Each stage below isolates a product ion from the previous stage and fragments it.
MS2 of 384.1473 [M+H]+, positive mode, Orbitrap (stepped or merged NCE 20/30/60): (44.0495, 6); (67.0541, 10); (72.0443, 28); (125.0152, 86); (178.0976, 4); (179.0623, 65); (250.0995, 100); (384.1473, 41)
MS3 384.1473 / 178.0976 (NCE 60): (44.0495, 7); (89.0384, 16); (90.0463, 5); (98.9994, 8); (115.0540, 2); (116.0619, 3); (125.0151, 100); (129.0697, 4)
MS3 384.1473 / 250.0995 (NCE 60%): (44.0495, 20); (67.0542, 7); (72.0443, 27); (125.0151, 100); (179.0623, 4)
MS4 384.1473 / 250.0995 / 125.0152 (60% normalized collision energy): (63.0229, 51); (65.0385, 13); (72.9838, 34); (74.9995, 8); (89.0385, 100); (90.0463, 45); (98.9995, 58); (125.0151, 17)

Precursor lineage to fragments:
C21H23ClN3O2+, minus C12H11ClO gives C9H12N3O+
C21H23ClN3O2+, minus C7H6N2O gives C14H17ClNO+, minus C7H11NO gives C7H6Cl+
{"formula": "C21H22ClN3O2", "smiles": "O=C(NCCn1cc(-c2ccco2)cn1)C1(c2ccc(Cl)cc2)CCCC1"}
